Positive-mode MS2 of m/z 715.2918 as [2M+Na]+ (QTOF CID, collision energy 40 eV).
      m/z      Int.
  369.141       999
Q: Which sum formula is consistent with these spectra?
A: C16H21F3N2O3
